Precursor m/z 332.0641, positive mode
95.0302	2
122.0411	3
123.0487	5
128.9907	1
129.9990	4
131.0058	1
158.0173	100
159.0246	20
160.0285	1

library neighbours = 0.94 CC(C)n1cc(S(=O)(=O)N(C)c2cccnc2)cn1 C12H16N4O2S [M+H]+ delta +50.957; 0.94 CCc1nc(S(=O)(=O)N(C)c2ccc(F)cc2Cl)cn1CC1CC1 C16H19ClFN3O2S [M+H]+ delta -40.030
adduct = [M+H]+
neutral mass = 331.0558
candidate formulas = C15H19Cl2NOS (+1.2 ppm), C13H15ClFN3O2S (+3.2 ppm), C11H14F4NO4P (-8.6 ppm); 85 CHNOPSFCl formulas within 10 ppm
formula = C13H15ClFN3O2S
smiles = CC(C)n1cnc(S(=O)(=O)N(C)c2ccc(F)c(Cl)c2)c1
name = N-(3-chloro-4-fluorophenyl)-N-methyl-1-(propan-2-yl)-1H-imidazole-4-sulfonamide
instrument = Bruker timsTOF Pro 2
collision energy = 60 eV
ccs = 172.5
